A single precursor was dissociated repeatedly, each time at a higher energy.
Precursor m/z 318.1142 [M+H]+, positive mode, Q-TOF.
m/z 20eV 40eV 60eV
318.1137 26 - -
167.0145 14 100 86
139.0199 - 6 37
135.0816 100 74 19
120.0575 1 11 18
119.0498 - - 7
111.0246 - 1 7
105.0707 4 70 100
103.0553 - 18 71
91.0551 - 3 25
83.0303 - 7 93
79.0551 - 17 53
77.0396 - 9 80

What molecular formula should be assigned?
C17H16FNO4
Connectivity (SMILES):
COc1ccccc1CCNC(=O)c1ccc(C(=O)O)cc1F
